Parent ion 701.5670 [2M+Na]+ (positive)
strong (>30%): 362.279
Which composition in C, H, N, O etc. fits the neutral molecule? C19H37N3O2
Instrument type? Bruker timsTOF Pro 2
Energy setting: 20/40/60 eV combined
CCS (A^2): 277.3
